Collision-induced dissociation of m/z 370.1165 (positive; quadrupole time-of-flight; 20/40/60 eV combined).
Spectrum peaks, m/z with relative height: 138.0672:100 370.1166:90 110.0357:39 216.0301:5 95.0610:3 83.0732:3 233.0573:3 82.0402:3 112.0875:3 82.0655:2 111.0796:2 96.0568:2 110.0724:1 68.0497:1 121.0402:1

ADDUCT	[M+H]+
NEUTRAL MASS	369.1082
PRECURSOR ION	C12H19F3N5O3S+
FRAGMENTS	216.0301 C6H9F3NO2S+; 83.0732 C5H9N+
FORMULA	C12H18F3N5O3S
RDBE	5
GROUPS	sulfonamide, urea, piperidine, pyrazole, trifluoromethyl
NAME	3-(1-ethyl-1H-pyrazol-4-yl)-1-(1-trifluoromethanesulfonylpiperidin-4-yl)urea
SMILES	CCn1cc(NC(=O)NC2CCN(S(=O)(=O)C(F)(F)F)CC2)cn1
